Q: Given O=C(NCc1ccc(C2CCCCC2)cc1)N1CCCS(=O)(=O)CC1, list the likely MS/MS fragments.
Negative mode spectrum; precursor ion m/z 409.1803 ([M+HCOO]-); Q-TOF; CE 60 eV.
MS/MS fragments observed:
63.9635 | 100 O2S- / 64.9731 | 16 / 84.0807 | 2 C5H10N- / 90.9873 | 55 C2H3O2S- / 109.0288 | 3 / 148.0440 | 93 C5H10NO2S-
Ion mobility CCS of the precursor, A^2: 203.5
